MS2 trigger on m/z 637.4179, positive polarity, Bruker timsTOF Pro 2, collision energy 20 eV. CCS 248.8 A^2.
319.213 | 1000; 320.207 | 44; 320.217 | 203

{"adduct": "[2M+H]+", "formula": "C17H26N4O2", "fragments": "319.213 C17H27N4O2+"}
